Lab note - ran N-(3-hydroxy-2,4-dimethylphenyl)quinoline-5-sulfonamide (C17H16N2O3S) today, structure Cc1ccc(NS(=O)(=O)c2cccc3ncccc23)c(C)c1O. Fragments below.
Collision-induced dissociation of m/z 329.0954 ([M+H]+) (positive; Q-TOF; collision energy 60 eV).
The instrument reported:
|| mass || RelativeIntensity ||
|| 78.047 || 2 ||
|| 91.055 || 3 ||
|| 93.058 || 3 ||
|| 94.066 || 3 ||
|| 102.047 || 13 ||
|| 108.081 || 4 ||
|| 120.082 || 2 ||
|| 122.060 || 6 ||
|| 128.050 || 8 ||
|| 129.058 || 100 ||
|| 136.076 || 13 ||
CCS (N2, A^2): 171.3
